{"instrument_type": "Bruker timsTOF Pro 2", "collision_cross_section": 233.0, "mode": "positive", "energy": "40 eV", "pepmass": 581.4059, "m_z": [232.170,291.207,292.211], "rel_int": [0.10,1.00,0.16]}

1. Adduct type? [2M+H]+
2. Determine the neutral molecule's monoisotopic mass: 290.1994
3. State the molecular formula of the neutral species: C17H26N2O2
4. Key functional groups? amide, pyrrolidine
5. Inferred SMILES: C1CCN(C(=O)C23CC4CC(CC(NC(C)=O)(C4)C2)C3)C1
